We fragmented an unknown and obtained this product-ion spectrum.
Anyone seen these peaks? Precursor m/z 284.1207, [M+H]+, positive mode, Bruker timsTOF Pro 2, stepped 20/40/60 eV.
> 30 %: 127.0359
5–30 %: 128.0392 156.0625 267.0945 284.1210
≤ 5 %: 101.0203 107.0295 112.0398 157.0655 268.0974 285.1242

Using [M+H]+, the arithmetic 284.1207 - 1.0073 gives 283.1134 Da for M.
Filtering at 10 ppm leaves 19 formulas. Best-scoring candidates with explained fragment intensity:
C13H15F2N3O2 +0.7 ppm, 98%
C8H21N5O2S2 -0.9 ppm, 97%
C9H22N3O3PS +5.2 ppm, 98%
Candidate C13H15F2N3O2 preferred (+0.7 ppm, RDBE 7); candidates such as C9H22N3O3PS achieve the same coverage only with more heteroatom kinds.
Formulas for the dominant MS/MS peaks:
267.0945 C13H13F2N2O2+, loss of ammonia (H3N)
156.0625 C8H8F2N+, loss of C5H8N2O2
127.0359 C7H5F2+, loss of C6H11N3O2
107.0295 C7H4F+, loss of C6H12FN3O2
Thus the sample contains 1-[(2,6-difluorophenyl)methyl]pyrrolidine-3,4-dicarboxamide (C13H15F2N3O2), drawn as NC(=O)C1CN(Cc2c(F)cccc2F)CC1C(N)=O.
Isomeric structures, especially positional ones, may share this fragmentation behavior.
